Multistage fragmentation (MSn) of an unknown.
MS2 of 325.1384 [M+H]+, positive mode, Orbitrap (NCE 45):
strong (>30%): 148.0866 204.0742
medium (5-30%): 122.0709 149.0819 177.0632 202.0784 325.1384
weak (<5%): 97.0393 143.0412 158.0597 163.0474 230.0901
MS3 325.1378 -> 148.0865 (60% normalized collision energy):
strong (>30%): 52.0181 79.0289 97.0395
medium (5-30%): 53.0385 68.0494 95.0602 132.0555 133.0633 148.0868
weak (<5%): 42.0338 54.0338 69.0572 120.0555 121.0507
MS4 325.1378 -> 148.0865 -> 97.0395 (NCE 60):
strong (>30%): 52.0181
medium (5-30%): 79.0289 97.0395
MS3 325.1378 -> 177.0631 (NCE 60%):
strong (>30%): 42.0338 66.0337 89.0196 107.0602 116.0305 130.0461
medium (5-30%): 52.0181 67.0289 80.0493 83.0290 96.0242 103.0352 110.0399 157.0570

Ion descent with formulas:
C14H16F3N6+ -(C6H6F3N3)-> C8H10N3+
FORMULA: C14H15F3N6
SMILES: Cc1nc(N2CCN(c3cnccn3)CC2)cc(C(F)(F)F)n1
